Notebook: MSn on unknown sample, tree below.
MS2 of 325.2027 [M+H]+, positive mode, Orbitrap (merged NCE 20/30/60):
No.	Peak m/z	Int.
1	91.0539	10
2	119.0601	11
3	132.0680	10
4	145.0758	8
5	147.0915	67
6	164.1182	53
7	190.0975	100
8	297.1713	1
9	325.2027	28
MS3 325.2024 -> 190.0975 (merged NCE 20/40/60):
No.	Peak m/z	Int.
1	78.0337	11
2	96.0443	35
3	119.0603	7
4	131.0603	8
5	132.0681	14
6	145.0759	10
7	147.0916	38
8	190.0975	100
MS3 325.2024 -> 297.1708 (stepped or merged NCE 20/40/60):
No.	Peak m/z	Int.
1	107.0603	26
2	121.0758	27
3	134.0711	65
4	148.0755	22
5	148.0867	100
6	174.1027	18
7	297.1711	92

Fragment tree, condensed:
C19H25N4O+ -(C9H13N)-> C10H12N3O+
C19H25N4O+ -(C2H4)-> C17H21N4O+
Q: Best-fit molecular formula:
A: C19H24N4O
Q: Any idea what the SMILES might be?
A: O=C(NCCCc1ccccc1)NC1CCN(c2ccccn2)C1
